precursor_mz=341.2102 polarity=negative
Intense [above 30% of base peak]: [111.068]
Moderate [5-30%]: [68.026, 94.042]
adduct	[M-H]-
formula	C18H26N6O
fragments	111.068 C4H7N4-, 94.042 C4H4N3-, 68.026 C2H2N3-
smiles	c1cccc(CN2CCC(CNC(=O)NC(C)c3nc[nH]n3)CC2)c1
instrument	Bruker timsTOF Pro 2
collision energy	60 eV
ccs	190.3
